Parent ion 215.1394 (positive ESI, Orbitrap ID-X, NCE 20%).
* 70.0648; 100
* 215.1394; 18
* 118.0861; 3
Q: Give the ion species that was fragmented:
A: [M+H]+
Q: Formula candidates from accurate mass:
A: C10H18N2O3 (+1.8 ppm)
Q: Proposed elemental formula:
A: C10H18N2O3
Q: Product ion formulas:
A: 70.0648 C4H8N+
Q: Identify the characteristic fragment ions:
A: 70.0648 = pyrrolinium (proline/pyrrolidine immonium)
Q: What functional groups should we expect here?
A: ester; amide; methoxy; secondary amine; pyrrolidine
Q: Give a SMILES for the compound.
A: CCC(NC(=O)C1CCCN1)C(=O)OC
